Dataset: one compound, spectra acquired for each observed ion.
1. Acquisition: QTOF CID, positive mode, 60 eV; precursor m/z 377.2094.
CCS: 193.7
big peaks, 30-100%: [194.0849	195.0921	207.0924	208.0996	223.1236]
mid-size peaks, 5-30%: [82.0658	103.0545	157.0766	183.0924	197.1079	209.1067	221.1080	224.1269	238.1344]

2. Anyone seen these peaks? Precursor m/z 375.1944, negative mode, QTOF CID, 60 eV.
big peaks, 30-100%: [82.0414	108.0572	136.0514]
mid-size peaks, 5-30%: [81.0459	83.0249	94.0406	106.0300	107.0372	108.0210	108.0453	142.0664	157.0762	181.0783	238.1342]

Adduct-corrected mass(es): 376.2021 from 377.2094 as [M+H]+, 376.2017 from 375.1944 as [M-H]-.
{"formula": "C21H24N6O", "fragments": "from the [M-H]- precursor, 238.1342 C15H16N3-, 136.0514 C6H6N3O-, 108.0572 C5H6N3-, 82.0414 C3H4N3-, 81.0459 C4H5N2-", "smiles": "n1ccc(-c2ccccc2)nc1C1CCN(C(=O)CCCc2c[nH]nn2)CC1"}
